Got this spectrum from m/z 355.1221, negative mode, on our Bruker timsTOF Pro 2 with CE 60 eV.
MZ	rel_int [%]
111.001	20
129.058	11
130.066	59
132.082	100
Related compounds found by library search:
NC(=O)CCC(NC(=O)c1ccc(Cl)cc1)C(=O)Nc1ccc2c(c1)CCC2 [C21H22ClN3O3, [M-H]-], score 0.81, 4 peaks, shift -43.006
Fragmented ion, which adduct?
[M-H]-
So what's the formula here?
C20H21ClN2O2
What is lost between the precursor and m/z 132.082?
C11H10ClNO2
Notes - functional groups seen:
amide; benzene ring; aryl chloride
Compound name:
4-[(4-chlorophenyl)formamido]-N-(2,3-dihydro-1H-inden-5-yl)butanamide
Give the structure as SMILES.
O=C(CCCNC(=O)c1ccc(Cl)cc1)Nc1ccc2c(c1)CCC2
